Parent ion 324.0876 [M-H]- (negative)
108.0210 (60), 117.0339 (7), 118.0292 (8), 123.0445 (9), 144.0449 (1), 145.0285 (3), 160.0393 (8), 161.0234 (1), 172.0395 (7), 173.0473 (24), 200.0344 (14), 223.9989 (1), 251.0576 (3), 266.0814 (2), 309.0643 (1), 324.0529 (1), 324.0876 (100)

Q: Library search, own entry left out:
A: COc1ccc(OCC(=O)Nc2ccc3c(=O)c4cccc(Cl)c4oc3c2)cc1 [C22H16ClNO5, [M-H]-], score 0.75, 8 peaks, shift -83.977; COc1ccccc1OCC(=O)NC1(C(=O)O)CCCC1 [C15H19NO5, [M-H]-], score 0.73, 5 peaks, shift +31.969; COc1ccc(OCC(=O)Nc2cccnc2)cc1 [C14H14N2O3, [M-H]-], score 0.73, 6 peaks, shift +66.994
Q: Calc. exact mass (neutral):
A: 325.0950
Q: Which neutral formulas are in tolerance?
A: C16H17F2NO2S (+0.2 ppm), C18H15NO5 (-0.4 ppm), C13H24ClNO2S2 (+3.6 ppm); 33 CHNOPSFCl formulas within 5 ppm
Q: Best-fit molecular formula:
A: C18H15NO5
Q: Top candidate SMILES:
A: COc1ccc(OCC(=O)Nc2cc(=O)oc3ccccc23)cc1
Q: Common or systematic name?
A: 2-(4-methoxyphenoxy)-N-(2-oxo-2H-chromen-4-yl)acetamide
Q: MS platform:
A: Orbitrap ID-X
Q: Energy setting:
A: stepped or merged NCE 20/45/60
